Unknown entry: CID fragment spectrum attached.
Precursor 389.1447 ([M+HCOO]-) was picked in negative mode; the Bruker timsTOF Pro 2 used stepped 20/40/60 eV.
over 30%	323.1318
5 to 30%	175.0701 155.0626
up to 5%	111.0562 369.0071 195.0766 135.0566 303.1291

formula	C15H19F3N4O2
groups	amide; urea; pyridine; piperazine; trifluoromethyl
smiles	O=C(CC(F)(F)F)N1CCN(C(=O)NC(C)c2ccccn2)CC1
